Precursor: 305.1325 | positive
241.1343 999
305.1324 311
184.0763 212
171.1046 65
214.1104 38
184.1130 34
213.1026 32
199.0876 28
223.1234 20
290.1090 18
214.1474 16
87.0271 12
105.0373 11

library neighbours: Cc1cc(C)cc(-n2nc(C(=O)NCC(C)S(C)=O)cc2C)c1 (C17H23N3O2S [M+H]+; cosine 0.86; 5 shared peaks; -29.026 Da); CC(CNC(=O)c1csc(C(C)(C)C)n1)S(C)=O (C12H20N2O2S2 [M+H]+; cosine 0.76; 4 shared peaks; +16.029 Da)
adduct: [M+H]+
formula: C16H20N2O2S
name: N-(3-methanesulfinylpropyl)-4,6-dimethylquinoline-8-carboxamide
smiles: Cc1cc(C(=O)NCCCS(C)=O)c2nccc(C)c2c1
instrument: Bruker timsTOF Pro 2
collision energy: 20 eV
ccs: 169.7
